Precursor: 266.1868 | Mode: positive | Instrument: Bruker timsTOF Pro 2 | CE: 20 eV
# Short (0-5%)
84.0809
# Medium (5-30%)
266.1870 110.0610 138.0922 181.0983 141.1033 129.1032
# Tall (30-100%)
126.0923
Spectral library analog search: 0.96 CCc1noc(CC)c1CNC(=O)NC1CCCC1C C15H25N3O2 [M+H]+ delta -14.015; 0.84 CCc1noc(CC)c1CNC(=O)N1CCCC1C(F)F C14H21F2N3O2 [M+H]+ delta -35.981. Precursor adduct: [M+H]+. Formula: C14H23N3O2. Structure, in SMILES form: CCc1noc(CC)c1CNC(=O)NC1CC(C)C1.
